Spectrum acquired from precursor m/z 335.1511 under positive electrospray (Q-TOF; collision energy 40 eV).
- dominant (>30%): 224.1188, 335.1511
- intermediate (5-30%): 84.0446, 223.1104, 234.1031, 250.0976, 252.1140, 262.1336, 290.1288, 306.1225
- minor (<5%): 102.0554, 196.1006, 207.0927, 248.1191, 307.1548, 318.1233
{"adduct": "[M+H]+", "candidate_formulas": "C12H23F4N2O2P (+1.5 ppm), C19H18N4O2 (+2.5 ppm), C16H19F5N2 (-9.0 ppm); 57 CHNOPSFCl formulas within 10 ppm", "formula": "C19H18N4O2", "smiles": "Cn1c(-c2cccc(NC(=O)C3CCC(=O)N3)c2)nc2ccccc21", "name": "(2R)-N-[3-(1-methyl-1H-1,3-benzodiazol-2-yl)phenyl]-5-oxopyrrolidine-2-carboxamide"}
